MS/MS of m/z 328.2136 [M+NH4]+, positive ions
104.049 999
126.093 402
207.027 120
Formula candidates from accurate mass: C15H31FOS2 (-0.8 ppm), C18H22N4O (+1.3 ppm), C15H23FN4O2 (-2.4 ppm), C17H26O5 (+5.6 ppm), C12H24F2N4O3 (-6.0 ppm); 23 CHNOPSFCl formulas within 10 ppm. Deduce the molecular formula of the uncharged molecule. C18H22N4O. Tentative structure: O=C(c1ccc(CN2CCCC2)cc1)N1CCc2[nH]ncc2C1. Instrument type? Bruker timsTOF Pro 2. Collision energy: 40 eV. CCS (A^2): 149.2.
